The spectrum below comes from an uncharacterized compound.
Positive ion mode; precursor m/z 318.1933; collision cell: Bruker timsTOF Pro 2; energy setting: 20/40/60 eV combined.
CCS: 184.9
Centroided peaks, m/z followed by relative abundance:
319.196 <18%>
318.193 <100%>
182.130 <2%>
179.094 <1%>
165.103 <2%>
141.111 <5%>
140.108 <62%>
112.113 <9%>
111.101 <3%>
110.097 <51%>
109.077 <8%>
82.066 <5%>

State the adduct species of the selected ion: [M+H]+. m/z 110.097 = C7H12N+. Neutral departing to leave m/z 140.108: C8H10N4O. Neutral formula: C16H23N5O2. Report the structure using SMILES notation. Cc1cc(C)n(Cc2nc(C3CN4CCCCC4CO3)no2)n1.
